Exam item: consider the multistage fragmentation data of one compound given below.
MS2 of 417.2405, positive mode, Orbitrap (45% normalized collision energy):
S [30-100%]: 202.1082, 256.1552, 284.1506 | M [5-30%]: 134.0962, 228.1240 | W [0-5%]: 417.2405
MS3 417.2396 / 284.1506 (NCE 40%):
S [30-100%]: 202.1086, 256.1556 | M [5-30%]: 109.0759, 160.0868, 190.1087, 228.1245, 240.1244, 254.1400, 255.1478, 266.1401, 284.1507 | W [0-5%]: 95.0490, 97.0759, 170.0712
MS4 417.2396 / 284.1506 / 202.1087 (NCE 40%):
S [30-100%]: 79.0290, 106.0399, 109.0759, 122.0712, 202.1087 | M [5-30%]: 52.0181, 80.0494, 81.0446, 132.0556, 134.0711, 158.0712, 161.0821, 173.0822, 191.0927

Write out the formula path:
C24H29N6O+, minus C9H11N gives C15H18N5O+, minus C5H6O gives C10H12N5+
ADDUCT: [M+H]+
FORMULA: C24H28N6O
SMILES: Cc1cc(C)n(-c2ccnc(N3CCC(C(=O)N4CCc5ccccc5C4)CC3)n2)n1
NAME: 2-{1-[4-(3,5-DIMETHYL-1H-PYRAZOL-1-YL)PYRIMIDIN-2-YL]PIPERIDINE-4-CARBONYL}-1,2,3,4-TETRAHYDROISOQUINOLINE
